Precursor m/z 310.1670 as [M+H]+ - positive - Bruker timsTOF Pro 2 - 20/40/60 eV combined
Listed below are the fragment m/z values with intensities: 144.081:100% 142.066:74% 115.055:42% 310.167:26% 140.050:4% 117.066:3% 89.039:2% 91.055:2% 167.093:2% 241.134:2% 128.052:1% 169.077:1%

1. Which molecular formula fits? C17H19N5O
2. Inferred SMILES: c1ccc2ncc(CN3CCOC(Cn4ccnn4)C3)cc2c1
